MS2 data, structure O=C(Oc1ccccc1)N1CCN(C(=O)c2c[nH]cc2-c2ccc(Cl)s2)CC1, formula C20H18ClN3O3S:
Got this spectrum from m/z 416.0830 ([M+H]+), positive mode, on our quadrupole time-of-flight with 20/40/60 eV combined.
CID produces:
147.014 = 9 C8H5NS+, 174.002 = 7 C9H4NOS+, 175.009 = 21, 181.983 = 6 C8H5ClNS+, 209.978 = 100 C9H5ClNOS+, 416.083 = 5 C20H19ClN3O3S+
CCS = 201.7
